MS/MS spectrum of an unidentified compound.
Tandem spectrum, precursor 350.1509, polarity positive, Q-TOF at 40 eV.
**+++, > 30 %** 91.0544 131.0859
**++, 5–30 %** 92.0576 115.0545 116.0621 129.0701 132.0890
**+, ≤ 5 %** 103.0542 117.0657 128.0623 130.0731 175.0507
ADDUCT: [M+H]+
FORMULA: C20H19N3O3
SMILES: O=C(COc1ccccc1-c1nnco1)NC(c1ccccc1)C1CC1
